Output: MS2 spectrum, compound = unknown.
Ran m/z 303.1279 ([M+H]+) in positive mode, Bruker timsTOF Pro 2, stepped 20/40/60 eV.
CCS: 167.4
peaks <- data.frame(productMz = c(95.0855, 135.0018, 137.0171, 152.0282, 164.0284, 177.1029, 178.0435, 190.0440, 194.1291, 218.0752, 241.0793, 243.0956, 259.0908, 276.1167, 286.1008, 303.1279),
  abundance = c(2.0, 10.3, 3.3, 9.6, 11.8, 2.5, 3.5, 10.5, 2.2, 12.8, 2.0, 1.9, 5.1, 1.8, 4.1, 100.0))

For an [M+H]+ ion, the uncharged species has mass 303.1279 - 1.0073 = 302.1206 Da.
Tolerance 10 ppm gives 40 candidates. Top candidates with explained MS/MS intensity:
C10H21F2N2O4P -0.3 ppm, 92%
C9H17F3N4O4 +1.4 ppm, 90%
C15H18N4OS +1.6 ppm, 100%
C8H15FN10S +6.7 ppm, 84%
Of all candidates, C15H18N4OS explains the product ions best (+1.6 ppm, RDBE 9).
Formulas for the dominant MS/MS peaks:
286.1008 C15H16N3OS+, loss of ammonia (H3N)
259.0908 C14H15N2OS+, loss of CH4N2
218.0752 C11H12N3S+, loss of C4H7NO
190.0440 C9H8N3S+, loss of C6H11NO
164.0284 C7H6N3S+, loss of C8H13NO
152.0282 C6H6N3S+, loss of C9H13NO
135.0018 C6H3N2S+, loss of C9H16N2O
Substructures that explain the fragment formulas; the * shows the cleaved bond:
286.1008 *CC(CC(*)=O)C1CCCCN1c1ncnc2sccc12
218.0752 *C1CCCCN1c1ncnc2sccc12
190.0440 *CCCN(*)c1ncnc2sccc12
164.0284 *CN(*)c1ncnc2sccc12
Best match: O=C1CC(C2CCCCN2c2ncnc3sccc23)CN1 [C15H18N4OS]
